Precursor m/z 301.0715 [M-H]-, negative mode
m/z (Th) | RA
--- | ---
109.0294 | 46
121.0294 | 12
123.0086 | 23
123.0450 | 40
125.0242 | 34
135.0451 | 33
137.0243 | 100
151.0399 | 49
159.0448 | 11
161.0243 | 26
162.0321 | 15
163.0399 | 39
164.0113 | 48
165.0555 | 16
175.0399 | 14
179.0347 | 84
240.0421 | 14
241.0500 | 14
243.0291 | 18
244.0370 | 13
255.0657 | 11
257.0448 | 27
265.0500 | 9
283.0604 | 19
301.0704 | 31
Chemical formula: C16H14O6
Major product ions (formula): 179.0347 C9H7O4-; 164.0113 C8H4O4-; 151.0399 C8H7O3-; 137.0243 C7H5O3-; 109.0294 C6H5O2-
What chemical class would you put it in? Benzopyrans / 1-benzopyrans
Suggested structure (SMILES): Oc1cc2c(cc1O)C1c3ccc(O)c(O)c3OCC1(O)C2
Proper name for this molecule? Hematoxylin
Most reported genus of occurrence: Haematoxylum
MS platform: Orbitrap ID-X
CE: 45% (normalized)
